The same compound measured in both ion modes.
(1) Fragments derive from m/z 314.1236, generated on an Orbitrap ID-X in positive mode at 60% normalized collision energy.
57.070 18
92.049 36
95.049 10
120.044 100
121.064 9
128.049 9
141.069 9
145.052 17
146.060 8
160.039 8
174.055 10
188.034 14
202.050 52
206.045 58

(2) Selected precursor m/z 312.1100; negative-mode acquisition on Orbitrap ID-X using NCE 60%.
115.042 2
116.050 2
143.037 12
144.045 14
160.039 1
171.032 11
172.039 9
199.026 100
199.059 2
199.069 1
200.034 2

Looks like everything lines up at 313.1163 from 314.1236 as [M+H]+; 313.1173 from 312.1100 as [M-H]- neutral.
1. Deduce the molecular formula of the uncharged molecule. C15H15N5O3
2. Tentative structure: CCCCn1c(=O)c(C(=O)c2nn[nH]n2)c(O)c2ccccc21
